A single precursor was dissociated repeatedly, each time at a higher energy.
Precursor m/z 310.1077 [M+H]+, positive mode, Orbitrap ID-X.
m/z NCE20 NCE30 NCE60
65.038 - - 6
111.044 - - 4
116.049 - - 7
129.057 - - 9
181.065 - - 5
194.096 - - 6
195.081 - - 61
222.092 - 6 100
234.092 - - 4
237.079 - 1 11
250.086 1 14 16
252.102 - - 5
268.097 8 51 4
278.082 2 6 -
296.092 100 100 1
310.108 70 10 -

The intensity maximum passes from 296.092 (C17H14NO4+) at low energy to 222.092 (C15H12NO+) at high energy.
Peak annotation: 296.092 C17H14NO4+; 268.097 C16H14NO3+; 250.086 C16H12NO2+; 237.079 C15H11NO2+; 222.092 C15H12NO+. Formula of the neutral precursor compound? C18H15NO4. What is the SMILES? COC(=O)c1nc(C)c2cc(Oc3ccccc3)ccc2c1O.
